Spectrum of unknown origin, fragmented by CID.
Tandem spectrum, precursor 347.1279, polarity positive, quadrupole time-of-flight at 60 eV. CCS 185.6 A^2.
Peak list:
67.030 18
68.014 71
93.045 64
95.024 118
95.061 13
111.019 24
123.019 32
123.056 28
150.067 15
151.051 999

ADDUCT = [M+H]+
FORMULA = C17H19ClN4O2
SMILES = O=C(c1cc2n(n1)CCCO2)N1CCN(c2ccc(Cl)cc2)CC1
NAME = 1-(4-chlorophenyl)-4-{5H,6H,7H-pyrazolo[3,2-b][1,3]oxazine-2-carbonyl}piperazine
